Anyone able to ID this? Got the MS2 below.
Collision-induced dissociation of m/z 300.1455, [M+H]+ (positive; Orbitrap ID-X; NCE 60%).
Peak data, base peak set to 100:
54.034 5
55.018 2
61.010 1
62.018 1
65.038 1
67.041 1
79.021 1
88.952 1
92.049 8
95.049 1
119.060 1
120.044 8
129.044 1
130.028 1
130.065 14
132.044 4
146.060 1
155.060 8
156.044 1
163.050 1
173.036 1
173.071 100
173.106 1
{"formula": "C15H17N5O2", "smiles": "CC(O)Cc1cn(CCc2nc3ccccc3c(=O)[nH]2)nn1"}
